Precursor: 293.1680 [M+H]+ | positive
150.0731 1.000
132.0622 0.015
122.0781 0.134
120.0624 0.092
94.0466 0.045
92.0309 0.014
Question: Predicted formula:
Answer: C13H22F2N2O3
Question: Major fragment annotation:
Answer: 150.0731 C6H10F2NO+; 122.0781 C5H10F2N+; 120.0624 C5H8F2N+; 94.0466 C3H6F2N+
Question: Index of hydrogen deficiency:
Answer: 3
Question: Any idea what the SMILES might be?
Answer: O=C(NCC1CCCCO1)C1COCCN1CC(F)F
Question: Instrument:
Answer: Bruker timsTOF Pro 2
Question: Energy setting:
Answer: 40 eV
Question: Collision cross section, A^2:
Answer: 164.0
